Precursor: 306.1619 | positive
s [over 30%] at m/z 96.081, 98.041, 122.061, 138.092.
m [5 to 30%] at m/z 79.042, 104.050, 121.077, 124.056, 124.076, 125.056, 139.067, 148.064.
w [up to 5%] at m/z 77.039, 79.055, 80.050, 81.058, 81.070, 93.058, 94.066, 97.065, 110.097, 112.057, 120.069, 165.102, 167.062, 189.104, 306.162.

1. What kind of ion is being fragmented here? [M+H]+
2. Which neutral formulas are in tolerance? C16H20FN3O2 (+2.2 ppm), C14H25FNO3P (-3.2 ppm), C15H25ClFNO2 (-3.8 ppm); 20 CHNOPSFCl formulas within 10 ppm
3. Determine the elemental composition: C16H20FN3O2
4. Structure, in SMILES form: c1nccc(C(C)NC(=O)C(C)(C)c2c(C)noc2C)c1F
5. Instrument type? Bruker timsTOF Pro 2
6. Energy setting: 40 eV
7. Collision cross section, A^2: 169.8
